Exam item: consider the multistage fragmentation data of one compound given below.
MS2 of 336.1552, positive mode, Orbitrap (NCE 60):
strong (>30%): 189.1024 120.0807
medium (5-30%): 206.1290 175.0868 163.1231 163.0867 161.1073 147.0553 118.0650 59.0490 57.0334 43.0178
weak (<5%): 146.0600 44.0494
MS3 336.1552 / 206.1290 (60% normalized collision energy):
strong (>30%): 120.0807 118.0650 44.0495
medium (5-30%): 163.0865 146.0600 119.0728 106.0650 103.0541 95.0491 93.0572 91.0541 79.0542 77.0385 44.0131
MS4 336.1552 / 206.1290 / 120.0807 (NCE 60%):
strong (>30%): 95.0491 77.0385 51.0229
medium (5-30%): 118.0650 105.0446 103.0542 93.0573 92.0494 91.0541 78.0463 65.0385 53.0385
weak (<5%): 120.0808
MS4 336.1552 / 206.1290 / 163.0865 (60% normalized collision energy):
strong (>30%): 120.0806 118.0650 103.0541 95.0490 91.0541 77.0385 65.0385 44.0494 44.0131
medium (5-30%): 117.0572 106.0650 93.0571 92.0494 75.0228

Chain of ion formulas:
C16H22N3O5+, minus C5H6O4 gives C11H16N3O+, minus C3H6N2O gives C8H10N+
C16H22N3O5+, minus C5H6O4 gives C11H16N3O+, minus C2H5N gives C9H11N2O+
{"adduct": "[M+H]+", "formula": "C16H21N3O5", "smiles": "COC(C)(C(=O)O)C(=O)N1CCN(c2ccc(C(N)=O)cc2)CC1"}
